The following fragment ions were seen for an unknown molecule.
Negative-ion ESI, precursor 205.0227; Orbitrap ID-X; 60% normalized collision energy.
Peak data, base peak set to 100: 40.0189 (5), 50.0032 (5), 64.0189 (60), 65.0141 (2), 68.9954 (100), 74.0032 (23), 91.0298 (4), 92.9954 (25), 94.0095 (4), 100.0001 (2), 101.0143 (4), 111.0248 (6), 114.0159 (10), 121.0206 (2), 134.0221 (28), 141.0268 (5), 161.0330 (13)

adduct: [M-H]-
formula: C7H5F3N2O2
name: 2-AMINO-4-(TRIFLUOROMETHYL)NICOTINIC ACID
smiles: Nc1nccc(C(F)(F)F)c1C(=O)O
